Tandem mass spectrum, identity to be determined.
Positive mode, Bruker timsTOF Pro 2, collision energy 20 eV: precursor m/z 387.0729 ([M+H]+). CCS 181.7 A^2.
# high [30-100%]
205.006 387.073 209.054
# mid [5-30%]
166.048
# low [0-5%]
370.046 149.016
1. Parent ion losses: H3N (ammonia) to 370.046
2. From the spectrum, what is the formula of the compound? C17H14ClF3N2O3
3. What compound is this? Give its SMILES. C(=O)(c1ccc(-c2ccccc2Cl)o1)N1CC(C(N)=O)C(C(F)(F)F)C1
4. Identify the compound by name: (3S,4S)-1-[5-(2-chlorophenyl)furan-2-carbonyl]-4-(trifluoromethyl)pyrrolidine-3-carboxamide
